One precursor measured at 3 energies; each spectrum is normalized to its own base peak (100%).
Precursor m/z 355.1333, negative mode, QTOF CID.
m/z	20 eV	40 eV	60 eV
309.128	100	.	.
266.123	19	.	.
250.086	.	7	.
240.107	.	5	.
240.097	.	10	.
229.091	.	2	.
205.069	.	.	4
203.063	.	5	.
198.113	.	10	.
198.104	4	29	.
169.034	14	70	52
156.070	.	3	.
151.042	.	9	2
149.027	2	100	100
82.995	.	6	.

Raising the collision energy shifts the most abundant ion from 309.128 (C13H15F2N6O-) to 149.027 (C6H2FN4-).
Q: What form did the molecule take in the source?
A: [M+HCOO]-
Q: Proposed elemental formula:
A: C13H16F2N6O
Q: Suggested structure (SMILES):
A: CCCC1C(=O)NCCN1c1ccc2nnc(C(F)F)n2n1
